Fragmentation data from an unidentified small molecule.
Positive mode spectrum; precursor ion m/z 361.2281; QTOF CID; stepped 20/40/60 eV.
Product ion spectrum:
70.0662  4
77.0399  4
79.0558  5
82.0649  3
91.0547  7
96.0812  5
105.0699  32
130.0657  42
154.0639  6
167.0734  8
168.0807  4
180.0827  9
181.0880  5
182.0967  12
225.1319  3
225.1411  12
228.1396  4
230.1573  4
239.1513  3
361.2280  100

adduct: [M+H]+
neutral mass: 360.2202
diagnostic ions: 91.0547 = benzyl/tropylium
formula: C24H28N2O
smiles: CC(c1ccccc1)C(O)CN1CCC(c2ccnc3ccccc23)CC1
